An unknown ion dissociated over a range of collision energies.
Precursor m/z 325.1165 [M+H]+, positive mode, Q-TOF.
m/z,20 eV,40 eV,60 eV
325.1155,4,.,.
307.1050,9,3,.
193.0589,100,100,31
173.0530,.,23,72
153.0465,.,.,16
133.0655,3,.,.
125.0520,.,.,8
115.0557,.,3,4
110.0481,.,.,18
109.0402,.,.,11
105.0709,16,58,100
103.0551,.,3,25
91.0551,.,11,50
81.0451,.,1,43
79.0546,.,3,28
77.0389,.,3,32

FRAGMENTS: 193.0589 C7H8F3N2O+, 109.0402 C5H5N2O+, 81.0451 C4H5N2+, 79.0546 C6H7+, 77.0389 C6H5+
FORMULA: C16H15F3N2O2
SMILES: O=C(CCc1ccccc1)Nc1cccn(CC(F)(F)F)c1=O
